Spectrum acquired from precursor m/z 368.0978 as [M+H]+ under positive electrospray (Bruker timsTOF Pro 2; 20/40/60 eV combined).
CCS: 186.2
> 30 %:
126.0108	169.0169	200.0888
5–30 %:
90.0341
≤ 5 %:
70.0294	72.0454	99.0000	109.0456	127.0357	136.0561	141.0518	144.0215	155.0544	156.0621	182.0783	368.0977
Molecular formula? C17H16ClF2N3O2. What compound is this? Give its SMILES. O=C(NCc1ccc(Cl)cn1)N1CCOC(c2ccc(F)cc2F)C1.
